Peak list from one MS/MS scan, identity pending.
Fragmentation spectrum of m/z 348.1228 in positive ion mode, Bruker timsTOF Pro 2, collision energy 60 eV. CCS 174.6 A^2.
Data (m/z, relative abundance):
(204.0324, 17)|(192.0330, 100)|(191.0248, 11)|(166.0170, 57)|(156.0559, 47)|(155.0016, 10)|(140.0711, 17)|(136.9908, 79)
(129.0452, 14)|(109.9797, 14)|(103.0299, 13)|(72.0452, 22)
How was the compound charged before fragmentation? [M+H]+. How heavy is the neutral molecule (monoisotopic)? 347.1149. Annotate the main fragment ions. 192.0330 C9H7ClN3+; 166.0170 C7H5ClN3+; 156.0559 C9H6N3+; 136.9908 C6H2ClN2+; 72.0452 C3H6NO+. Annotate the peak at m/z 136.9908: C6H2ClN2+. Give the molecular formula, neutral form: C16H18ClN5O2. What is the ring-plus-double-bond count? 10. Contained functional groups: amide, lactam, aniline nitrogen, nitrile, pyridine, aryl chloride. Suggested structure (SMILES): CN(C)C(=O)C1CC(=O)N(C2CN(c3ncc(C#N)cc3Cl)C2)C1.
